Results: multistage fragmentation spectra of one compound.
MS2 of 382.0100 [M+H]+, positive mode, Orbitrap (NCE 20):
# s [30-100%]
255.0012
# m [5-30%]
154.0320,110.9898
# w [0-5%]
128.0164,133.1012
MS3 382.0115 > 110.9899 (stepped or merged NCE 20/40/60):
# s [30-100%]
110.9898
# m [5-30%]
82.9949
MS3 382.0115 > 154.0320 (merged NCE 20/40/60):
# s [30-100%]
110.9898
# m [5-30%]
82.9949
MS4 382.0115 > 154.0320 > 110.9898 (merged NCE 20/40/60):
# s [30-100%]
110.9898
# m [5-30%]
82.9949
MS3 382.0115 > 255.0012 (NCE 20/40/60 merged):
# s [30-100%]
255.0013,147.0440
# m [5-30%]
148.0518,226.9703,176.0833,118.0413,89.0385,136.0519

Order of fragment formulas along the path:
C16H17BrNO3S+ -(C11H14BrNO2)-> C5H3OS+
C16H17BrNO3S+ -(C9H9BrO2)-> C7H8NOS+ -(C2H5N)-> C5H3OS+
C16H17BrNO3S+ -(C5H5NOS)-> C11H12BrO2+
Formula	C16H16BrNO3S
Smiles	c1(C(C)NC(=O)c2cccs2)cc2c(cc1Br)OCCCO2
Name	N-[1-(8-bromo-3,4-dihydro-2H-1,5-benzodioxepin-7-yl)ethyl]-2-thiophenecarboxamide
